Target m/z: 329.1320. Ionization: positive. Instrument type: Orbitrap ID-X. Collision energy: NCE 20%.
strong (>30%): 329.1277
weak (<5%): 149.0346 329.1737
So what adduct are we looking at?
[M+H]+
Which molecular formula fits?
C18H20N2O2S
Write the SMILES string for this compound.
S=C(NCC1CCCO1)Nc1ccc(Oc2ccccc2)cc1
